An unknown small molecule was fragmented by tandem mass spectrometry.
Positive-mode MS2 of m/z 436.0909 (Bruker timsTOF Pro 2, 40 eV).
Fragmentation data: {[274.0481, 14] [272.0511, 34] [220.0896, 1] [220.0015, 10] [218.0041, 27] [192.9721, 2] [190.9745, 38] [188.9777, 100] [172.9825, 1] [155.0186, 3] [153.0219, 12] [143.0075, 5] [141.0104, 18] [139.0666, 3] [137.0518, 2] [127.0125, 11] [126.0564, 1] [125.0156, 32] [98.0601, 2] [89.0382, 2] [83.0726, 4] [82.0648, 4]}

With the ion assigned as [M+H]+, the free molecule has mass 436.0909 - 1.0073 = 435.0836.
274 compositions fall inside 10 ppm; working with C20H19ClFN3O3S (+3.8 ppm; RDBE 12).
Fragment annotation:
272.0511 C12H15ClNO2S+, loss of C8H5FN2O
218.0041 C8H9ClNO2S+, loss of C12H11FN2O
125.0156 C7H6Cl+, loss of C13H14FN3O3S; chlorobenzyl
83.0726 C5H9N+, loss of C15H11ClFN2O3S
82.0648 C5H8N+, loss of C15H12ClFN2O3S
The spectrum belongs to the C20H19ClFN3O3S compound Cc1ccc(S(=O)(=O)N2CCCC(c3nc(-c4ccc(F)cc4)no3)C2)c(Cl)c1.
